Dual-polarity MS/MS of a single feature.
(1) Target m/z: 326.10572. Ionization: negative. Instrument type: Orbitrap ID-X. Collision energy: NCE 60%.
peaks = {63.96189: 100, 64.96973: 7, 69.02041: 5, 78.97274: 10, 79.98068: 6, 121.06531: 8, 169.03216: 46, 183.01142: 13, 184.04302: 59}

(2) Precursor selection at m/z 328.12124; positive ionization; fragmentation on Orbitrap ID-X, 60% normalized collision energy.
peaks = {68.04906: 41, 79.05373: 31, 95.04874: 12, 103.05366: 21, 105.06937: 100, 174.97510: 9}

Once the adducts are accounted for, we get 327.1130 from 326.10572 as [M-H]-, 327.1140 from 328.12124 as [M+H]+.
1. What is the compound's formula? C15H21NO5S
2. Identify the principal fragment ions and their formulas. from the [M-H]- precursor, 184.04302 C8H10NO2S-; 169.03216 C8H9O2S-; 78.97274 HNO2S-; 64.96973 HO2S-; 63.96189 O2S-
3. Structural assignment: CCc1ccccc1S(=O)(=O)NC(CC1CCOC1)C(=O)O
